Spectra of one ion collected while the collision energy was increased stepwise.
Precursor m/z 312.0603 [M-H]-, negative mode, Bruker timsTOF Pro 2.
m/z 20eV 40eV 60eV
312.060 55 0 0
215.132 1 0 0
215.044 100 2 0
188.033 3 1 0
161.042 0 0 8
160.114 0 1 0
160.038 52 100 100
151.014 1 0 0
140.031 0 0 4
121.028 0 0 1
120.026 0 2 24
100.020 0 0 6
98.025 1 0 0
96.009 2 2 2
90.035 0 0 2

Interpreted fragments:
160.038 C7H5F3N-; 120.026 C7H3FN-
Composition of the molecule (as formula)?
C13H10F3N3O3
Give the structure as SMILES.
O=C(Cn1[nH]c(=O)ccc1=O)Nc1cccc(C(F)(F)F)c1
Best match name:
2-(3,6-dioxo-1,2,3,6-tetrahydropyridazin-1-yl)-N-[3-(trifluoromethyl)phenyl]acetamide
